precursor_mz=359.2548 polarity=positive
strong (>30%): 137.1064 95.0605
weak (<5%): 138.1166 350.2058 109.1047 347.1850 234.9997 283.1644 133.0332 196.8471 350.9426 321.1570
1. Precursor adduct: [M+H]+
2. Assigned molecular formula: C19H30N6O
3. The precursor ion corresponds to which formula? C19H31N6O+
4. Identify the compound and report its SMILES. Cn1cc(C2C(CNCc3cn(C(C)C)nc3C)CCC(=O)N2C)cn1
5. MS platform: Bruker timsTOF Pro 2
6. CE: 40 eV
7. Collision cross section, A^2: 209.5
